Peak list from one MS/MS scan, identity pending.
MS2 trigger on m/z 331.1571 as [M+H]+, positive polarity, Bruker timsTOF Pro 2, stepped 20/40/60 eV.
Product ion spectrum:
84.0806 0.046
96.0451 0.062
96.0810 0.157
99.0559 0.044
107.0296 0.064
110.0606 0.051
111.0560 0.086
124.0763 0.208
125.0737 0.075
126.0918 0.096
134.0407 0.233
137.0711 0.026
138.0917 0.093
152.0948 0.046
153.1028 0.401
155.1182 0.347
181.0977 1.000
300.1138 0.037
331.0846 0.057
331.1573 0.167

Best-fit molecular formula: C17H19FN4O2
Tentative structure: CN1CC2C(CCCN2C(=O)NCc2ccc(C#N)c(F)c2)C1=O
